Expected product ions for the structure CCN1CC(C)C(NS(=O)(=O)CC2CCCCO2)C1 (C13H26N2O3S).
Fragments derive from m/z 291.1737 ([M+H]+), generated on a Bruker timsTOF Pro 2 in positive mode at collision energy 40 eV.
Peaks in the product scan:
strong (>30%): 112.1124
medium (5-30%): 81.0704 82.0656 84.0813 97.0890 110.0969 129.1390 191.0853 291.1732
weak (<5%): 71.0736 79.0549 85.0652 86.0845 96.0814 125.1078
Collision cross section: 167.0
